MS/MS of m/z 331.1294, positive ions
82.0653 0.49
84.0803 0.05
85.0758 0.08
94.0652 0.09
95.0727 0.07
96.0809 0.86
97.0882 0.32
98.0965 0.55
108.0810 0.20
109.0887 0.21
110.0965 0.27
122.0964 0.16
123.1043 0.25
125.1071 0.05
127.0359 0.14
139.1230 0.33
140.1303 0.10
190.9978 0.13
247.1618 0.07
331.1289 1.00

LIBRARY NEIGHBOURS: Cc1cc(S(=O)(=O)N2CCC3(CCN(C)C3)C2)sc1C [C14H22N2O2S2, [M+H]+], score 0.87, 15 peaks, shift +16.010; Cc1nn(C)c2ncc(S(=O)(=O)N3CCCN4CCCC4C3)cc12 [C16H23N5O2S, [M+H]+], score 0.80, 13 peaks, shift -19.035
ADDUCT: [M+H]+
CANDIDATE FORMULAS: C17H18N2O5 (+1.7 ppm), C15H20F2N2O2S (+2.3 ppm), C17H27ClS2 (-6.5 ppm), C10H23FN4O3S2 (+7.8 ppm), C9H21Cl2FN8 (-8.8 ppm); 64 CHNOPSFCl formulas within 10 ppm
FORMULA: C15H20F2N2O2S
PRECURSOR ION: C15H21F2N2O2S+
GROUPS: tertiary amine; sulfonamide; benzene ring; pyrrolidine
SMILES: CN1CCC2(CCN(S(=O)(=O)c3ccc(C(F)F)cc3)C2)C1
NAME: 2-[4-(difluoromethyl)benzenesulfonyl]-7-methyl-2,7-diazaspiro[4.4]nonane
INSTRUMENT: Bruker timsTOF Pro 2
COLLISION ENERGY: 40 eV
CCS: 178.3
